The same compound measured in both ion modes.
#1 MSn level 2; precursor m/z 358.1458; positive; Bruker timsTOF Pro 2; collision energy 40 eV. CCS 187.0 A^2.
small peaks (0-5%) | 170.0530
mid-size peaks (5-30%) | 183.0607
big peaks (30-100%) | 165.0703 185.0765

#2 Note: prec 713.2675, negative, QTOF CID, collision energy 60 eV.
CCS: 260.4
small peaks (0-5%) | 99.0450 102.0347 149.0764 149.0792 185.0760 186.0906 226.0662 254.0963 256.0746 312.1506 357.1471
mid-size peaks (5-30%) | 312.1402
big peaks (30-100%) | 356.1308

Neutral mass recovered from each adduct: 357.1385 from 358.1458 as [M+H]+; 357.1374 from 713.2675 as [2M-H]-.
Question: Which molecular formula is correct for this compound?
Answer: C20H20FNO4
Question: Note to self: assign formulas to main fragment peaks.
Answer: from the [2M-H]- precursor, 356.1308 C20H19FNO4-, 312.1402 C19H19FNO2-, 254.0963 C19H12N-, 185.0760 C13H10F-
Question: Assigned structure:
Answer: CC1CC(C(=O)NC(c2ccccc2)c2cccc(F)c2)OC1C(=O)O
